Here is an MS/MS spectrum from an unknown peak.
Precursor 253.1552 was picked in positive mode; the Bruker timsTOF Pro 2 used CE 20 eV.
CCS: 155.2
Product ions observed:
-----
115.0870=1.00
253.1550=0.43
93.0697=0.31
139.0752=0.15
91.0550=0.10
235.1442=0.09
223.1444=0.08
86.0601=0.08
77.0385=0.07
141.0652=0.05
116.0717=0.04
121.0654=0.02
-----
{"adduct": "[M+H]+", "formula": "C13H20N2O3", "smiles": "CNC(=O)C1CN(C(=O)C2CC23CCOCC3)C1"}
